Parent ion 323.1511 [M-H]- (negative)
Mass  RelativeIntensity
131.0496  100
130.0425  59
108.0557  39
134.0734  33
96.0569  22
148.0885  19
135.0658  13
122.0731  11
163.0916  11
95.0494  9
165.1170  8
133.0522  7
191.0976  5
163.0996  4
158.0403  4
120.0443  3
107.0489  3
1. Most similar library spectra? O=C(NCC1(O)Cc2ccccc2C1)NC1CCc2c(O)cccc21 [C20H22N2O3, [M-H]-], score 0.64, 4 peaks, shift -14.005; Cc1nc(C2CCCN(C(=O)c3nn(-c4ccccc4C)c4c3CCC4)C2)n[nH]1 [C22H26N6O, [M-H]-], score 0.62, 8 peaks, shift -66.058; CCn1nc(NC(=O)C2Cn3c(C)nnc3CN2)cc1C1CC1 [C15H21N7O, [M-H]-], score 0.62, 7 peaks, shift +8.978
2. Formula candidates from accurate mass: C18H20N4O2 (-0.8 ppm), C13H23F3N4S (-3.6 ppm), C16H25N2O3P (-5.9 ppm), C11H25N4O5P (+6.5 ppm), C18H25FO2S (+7.5 ppm); 32 CHNOPSFCl formulas within 10 ppm
3. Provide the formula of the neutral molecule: C18H20N4O2
4. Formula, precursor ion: C18H19N4O2-
5. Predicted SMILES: Cc1nc(C2CCCN(C(=O)c3cc4c(C)cccc4o3)C2)n[nH]1
6. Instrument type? Bruker timsTOF Pro 2
7. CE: 60 eV
8. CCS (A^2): 203.2
